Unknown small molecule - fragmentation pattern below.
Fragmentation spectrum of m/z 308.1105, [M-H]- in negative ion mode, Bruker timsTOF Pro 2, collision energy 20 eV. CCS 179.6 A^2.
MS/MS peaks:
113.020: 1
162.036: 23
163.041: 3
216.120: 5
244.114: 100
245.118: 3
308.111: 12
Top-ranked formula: C16H17F2NO3. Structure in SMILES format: O=C(O)C1CC2CCCCC2N1C(=O)c1cccc(F)c1F.
